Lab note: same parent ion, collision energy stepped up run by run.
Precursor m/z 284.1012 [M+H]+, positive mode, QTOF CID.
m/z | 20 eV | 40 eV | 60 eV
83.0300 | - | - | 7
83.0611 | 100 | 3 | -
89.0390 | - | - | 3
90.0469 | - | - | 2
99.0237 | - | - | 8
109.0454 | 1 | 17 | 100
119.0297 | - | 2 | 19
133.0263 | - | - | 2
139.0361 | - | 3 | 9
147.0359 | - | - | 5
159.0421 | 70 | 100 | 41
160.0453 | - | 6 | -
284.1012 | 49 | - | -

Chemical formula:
C13H12F3N3O
Putative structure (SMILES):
FC(F)(F)c1cccc(CNc2nc(C3CC3)no2)c1
